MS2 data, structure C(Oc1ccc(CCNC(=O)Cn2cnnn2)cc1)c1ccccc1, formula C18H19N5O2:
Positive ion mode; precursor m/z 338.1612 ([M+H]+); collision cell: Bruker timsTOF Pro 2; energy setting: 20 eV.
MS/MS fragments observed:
91.055: 100 "C7H7+"
100.051: 6
133.065: 7 "C9H9O+"
190.098: 6
211.112: 16 "C15H15O+"
226.124: 3 "C15H16NO+"
282.161: 4
310.155: 3
338.161: 25 "C18H20N5O2+"
